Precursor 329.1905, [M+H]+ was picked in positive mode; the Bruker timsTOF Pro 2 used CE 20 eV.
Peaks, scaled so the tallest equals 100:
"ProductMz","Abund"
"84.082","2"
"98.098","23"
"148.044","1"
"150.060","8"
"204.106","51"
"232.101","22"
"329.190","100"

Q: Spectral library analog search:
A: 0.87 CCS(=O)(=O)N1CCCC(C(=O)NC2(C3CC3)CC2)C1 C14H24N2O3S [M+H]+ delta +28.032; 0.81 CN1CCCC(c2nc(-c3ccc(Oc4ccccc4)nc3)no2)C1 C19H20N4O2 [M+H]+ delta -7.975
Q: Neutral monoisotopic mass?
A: 328.1821
Q: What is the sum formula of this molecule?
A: C16H28N2O3S
Q: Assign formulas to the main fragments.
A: 232.101 C10H18NO3S+, 204.106 C9H18NO2S+, 150.060 C5H12NO2S+, 98.098 C6H12N+
Q: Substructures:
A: amide, sulfonamide, piperidine
Q: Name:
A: 1-(butane-1-sulfonyl)-4-(4-methylidenepiperidine-1-carbonyl)piperidine
Q: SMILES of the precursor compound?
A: O=S(=O)(CCCC)N1CCC(C(=O)N2CCC(=C)CC2)CC1
